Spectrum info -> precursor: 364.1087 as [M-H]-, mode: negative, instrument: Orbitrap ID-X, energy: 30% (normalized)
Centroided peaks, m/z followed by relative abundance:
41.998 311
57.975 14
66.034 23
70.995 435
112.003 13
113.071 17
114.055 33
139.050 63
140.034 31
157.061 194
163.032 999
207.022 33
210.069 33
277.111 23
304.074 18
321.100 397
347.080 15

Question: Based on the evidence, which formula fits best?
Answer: C15H19N5O4S
Question: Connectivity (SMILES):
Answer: Cc1nc(-n2cccc2)sc1C(=O)NC(CCCNC(N)=O)C(=O)O
Question: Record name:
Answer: EiM08-09953
